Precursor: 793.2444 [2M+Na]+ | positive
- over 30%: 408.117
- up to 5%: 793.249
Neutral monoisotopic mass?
385.1274
Molecular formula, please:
C19H19N3O6
Parent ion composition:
C38H38N6NaO12+
Annotated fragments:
408.117 C19H19N3NaO6+
Instrument:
Bruker timsTOF Pro 2
Collision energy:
20 eV
CCS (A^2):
255.7
